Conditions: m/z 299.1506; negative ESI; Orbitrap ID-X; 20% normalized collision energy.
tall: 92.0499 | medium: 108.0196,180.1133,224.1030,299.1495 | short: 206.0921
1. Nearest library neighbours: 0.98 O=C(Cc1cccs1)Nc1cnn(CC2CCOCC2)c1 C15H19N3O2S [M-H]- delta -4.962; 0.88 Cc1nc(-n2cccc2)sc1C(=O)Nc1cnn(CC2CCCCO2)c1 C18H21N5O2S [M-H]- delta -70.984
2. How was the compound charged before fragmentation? [M-H]-
3. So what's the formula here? C16H20N4O2
4. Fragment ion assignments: 180.1133 C9H14N3O-, 108.0196 C4H2N3O-, 92.0499 C6H6N-
5. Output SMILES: O=C(Nc1ccccc1)Nc1cnn(CC2CCOCC2)c1
